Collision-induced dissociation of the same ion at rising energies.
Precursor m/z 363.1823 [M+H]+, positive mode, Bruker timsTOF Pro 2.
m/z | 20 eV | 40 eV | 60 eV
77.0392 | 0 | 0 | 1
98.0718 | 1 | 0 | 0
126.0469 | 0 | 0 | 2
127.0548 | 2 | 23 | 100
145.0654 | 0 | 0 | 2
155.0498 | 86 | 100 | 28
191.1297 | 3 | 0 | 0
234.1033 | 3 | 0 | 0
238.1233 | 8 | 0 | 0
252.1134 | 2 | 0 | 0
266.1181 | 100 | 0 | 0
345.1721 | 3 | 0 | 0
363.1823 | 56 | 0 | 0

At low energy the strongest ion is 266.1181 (C17H16NO2+), but at high energy 127.0548 (C10H7+) outgrows it.
Question: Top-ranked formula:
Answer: C21H22N4O2
Question: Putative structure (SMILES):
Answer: Cn1ccc(NC(=O)C2CCCN(C(=O)c3cccc4ccccc34)C2)n1
